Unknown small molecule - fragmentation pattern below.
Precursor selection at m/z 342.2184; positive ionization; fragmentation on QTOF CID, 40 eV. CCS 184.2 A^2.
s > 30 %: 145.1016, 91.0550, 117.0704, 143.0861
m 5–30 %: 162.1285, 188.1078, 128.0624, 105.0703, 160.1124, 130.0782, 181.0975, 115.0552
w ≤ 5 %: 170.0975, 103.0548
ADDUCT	[M+H]+
FORMULA	C20H27N3O2
NAME	3-benzyl-N-[(1-cyclopropyl-5-oxopyrrolidin-3-yl)methyl]pyrrolidine-1-carboxamide
SMILES	O=C(NCC1CC(=O)N(C2CC2)C1)N1CCC(Cc2ccccc2)C1
